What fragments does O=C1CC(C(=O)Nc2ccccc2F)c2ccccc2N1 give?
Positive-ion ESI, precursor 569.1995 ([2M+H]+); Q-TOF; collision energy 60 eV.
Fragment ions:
128.049 9 C9H6N+
146.060 100 C9H8NO+
147.058 2
